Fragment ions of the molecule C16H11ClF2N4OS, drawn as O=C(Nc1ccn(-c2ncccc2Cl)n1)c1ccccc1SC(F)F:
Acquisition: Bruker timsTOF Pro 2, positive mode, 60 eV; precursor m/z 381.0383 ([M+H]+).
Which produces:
205.028 100
137.006 88 C7H5OS+
111.995 83 C5H3ClN+
109.011 58
143.049 47
178.017 43
142.041 12
187.003 11 C8H5F2OS+
135.999 10
142.053 9
151.019 9
